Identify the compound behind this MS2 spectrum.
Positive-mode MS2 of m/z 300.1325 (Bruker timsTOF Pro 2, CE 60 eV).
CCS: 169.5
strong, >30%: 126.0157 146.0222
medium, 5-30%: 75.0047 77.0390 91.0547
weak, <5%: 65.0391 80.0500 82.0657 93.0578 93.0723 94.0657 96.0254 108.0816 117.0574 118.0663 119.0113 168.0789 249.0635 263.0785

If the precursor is [M+H]+, then M = 300.1325 - 1.0073 = 299.1252 Da.
formula_candidates=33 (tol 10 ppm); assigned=C14H16F3N3O; error=+2.3 ppm; rdbe=7
What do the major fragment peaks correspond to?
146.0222 C6H3F3N+, loss of C8H14N2O
94.0657 C6H8N+, loss of C8H9F3N2O
91.0547 C7H7+, loss of C7H10F3N3O
77.0390 C6H5+, loss of C8H12F3N3O
Explained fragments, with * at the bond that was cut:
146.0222 *c1cc(C(F)(F)F)ccn1
94.0657 *CC(N)C1(*)CCC1
91.0547 *C1CC(*)C12CCC2
Identity: N-{3-aminospiro[3.3]heptan-1-yl}-4-(trifluoromethyl)pyridine-2-carboxamide, C14H16F3N3O, structure NC1CC(NC(=O)c2cc(C(F)(F)F)ccn2)C12CCC2.
